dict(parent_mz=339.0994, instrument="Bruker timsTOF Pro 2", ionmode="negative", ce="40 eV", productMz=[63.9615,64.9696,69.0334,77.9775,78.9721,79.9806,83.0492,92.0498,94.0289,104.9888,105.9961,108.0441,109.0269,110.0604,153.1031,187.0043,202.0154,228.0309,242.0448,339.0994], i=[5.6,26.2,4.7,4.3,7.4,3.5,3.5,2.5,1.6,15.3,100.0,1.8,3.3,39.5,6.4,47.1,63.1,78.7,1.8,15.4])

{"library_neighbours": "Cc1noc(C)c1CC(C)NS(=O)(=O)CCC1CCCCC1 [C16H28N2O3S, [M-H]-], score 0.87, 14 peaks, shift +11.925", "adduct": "[M-H]-", "candidate_formulas": "C13H19F3N2O3S (-0.5 ppm), C24H14F2 (+0.9 ppm), C16H13FN6O2 (-5.1 ppm); 86 CHNOPSFCl formulas within 10 ppm", "formula": "C13H19F3N2O3S", "precursor_ion": "C13H18F3N2O3S-", "smiles": "Cc1noc(C)c1CC(C)NS(=O)(=O)CC1(C(F)(F)F)CC1"}
